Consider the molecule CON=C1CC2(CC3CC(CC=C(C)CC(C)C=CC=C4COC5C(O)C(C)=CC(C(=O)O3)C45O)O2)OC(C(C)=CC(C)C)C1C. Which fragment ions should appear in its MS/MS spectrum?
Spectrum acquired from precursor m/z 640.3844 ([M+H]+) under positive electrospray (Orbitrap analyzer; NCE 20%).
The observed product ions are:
(98.060,26) (C5H8NO+); (110.060,15) (C6H8NO+); (122.096,12) (C8H12N+); (145.065,26); (164.143,24) (C11H18N+); (166.159,32) (C11H20N+); (171.117,21); (196.170,13) (C12H22NO+); (199.112,100); (218.154,50) (C14H20NO+); (219.162,21) (C14H21NO+); (416.258,51); (418.274,28); (434.268,14); (436.284,18); (448.285,22); (478.259,26) (C29H36NO5+); (496.268,15) (C29H38NO6+); (498.284,25) (C29H40NO6+); (528.295,14) (C30H42NO7+)
